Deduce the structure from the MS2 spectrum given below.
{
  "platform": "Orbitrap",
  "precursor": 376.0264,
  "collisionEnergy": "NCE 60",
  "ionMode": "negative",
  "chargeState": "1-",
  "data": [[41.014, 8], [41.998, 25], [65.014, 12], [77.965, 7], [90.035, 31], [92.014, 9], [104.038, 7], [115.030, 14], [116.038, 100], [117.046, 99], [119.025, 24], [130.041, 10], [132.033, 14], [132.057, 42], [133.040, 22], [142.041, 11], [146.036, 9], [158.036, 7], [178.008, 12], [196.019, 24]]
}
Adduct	[M-H]-
Formula	C15H12ClN5O3S
Smiles	n1cn(-c2cccc(S(=O)(=O)NC(=O)Cc3ccc(Cl)cc3)c2)nn1
